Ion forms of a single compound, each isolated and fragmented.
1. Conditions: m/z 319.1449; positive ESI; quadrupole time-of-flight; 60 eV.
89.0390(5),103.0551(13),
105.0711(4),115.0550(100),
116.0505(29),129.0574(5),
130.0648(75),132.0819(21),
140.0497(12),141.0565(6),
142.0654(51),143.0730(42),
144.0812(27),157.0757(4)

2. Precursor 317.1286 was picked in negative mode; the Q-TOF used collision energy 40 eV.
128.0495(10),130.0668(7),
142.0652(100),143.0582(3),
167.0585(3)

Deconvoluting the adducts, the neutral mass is 318.1376 from 319.1449 as [M+H]+, 318.1359 from 317.1286 as [M-H]-.
Top-ranked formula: C20H18N2O2
Label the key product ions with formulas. from the [M+H]+ precursor, 143.0730 C10H9N+; 142.0654 C10H8N+; 130.0648 C9H8N+; 116.0505 C8H6N+; 115.0550 C9H7+
Putative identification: 2-[(isoquinolin-4-yl)methyl]-1,2,3,4-tetrahydroisoquinoline-3-carboxylic acid
Inferred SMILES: O=C(O)C1Cc2ccccc2CN1Cc1cncc2ccccc12
